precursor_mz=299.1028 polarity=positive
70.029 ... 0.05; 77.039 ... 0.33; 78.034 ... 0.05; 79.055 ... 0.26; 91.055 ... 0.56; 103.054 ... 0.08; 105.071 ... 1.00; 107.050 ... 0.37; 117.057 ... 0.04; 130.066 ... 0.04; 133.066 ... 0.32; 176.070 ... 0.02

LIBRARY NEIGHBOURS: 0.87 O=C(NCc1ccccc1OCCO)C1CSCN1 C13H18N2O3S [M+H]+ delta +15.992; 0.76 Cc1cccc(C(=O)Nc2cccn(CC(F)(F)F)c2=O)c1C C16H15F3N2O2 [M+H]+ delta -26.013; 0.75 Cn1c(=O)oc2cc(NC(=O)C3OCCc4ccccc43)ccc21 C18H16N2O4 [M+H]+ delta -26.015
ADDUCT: [M+H]+
NEUTRAL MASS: 298.0954
FORMULA: C16H14N2O4
SMILES: O=C(O)c1ccc(C(=O)N2CCOc3ccccc3C2)cn1
INSTRUMENT: Bruker timsTOF Pro 2
COLLISION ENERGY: 60 eV
CCS: 168.9
